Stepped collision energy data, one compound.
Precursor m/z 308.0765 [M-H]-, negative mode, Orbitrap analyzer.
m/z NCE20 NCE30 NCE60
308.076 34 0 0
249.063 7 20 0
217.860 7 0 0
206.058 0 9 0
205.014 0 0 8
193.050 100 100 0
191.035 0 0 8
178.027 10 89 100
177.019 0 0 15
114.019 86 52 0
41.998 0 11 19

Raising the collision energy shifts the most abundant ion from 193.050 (C10H9O4-) to 178.027 (C9H6O4-).
Question: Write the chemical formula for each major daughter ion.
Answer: 249.063 C12H11NO5-; 193.050 C10H9O4-; 178.027 C9H6O4-; 177.019 C9H5O4-; 41.998 CNO-
Question: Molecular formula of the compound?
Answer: C14H15NO7
Question: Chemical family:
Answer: Benzopyrans / 1-benzopyrans
Question: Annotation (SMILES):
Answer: COc1c(O)c(C)cc2oc(NC(C)C(=O)O)c(O)c(=O)c12
